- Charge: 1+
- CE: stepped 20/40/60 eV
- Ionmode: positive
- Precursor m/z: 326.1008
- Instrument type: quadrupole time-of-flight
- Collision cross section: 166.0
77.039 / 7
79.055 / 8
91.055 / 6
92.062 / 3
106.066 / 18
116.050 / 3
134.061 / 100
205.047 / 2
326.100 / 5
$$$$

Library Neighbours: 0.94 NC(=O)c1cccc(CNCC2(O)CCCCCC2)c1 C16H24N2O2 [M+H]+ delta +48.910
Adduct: [M+H]+
Formula: C16H14F3NO3
Diagnostic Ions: 91.055 = benzyl/tropylium; 77.039 = phenyl
Smiles: NC(=O)c1cccc(COc2ccccc2OCC(F)(F)F)c1
